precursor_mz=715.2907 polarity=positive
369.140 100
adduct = [2M+Na]+
neutral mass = 346.1504
formula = C16H21F3N2O3
rdbe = 6
instrument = Bruker timsTOF Pro 2
collision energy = 40 eV
ccs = 262.0
